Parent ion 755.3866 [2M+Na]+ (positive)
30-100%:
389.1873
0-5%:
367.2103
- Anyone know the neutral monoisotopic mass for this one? 366.1977
- Assigned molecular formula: C19H30N2O3S
- What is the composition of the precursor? C38H60N4NaO6S2+
- Which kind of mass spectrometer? Bruker timsTOF Pro 2
- Collision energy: 60 eV
- CCS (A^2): 271.9
